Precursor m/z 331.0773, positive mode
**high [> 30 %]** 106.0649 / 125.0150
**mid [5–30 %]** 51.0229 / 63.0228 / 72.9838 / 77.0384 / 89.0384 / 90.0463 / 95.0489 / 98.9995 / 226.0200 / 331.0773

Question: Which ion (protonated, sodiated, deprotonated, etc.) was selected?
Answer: [M+H]+
Question: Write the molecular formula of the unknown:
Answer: C16H15ClN4S
Question: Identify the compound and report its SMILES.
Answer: c1cccc(CNn2cnnc2SCc2ccccc2Cl)c1
Question: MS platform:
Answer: Orbitrap ID-X, MSn scans merged into one pseudo-MS2
Question: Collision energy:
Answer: NCE 20/30/40/60 merged
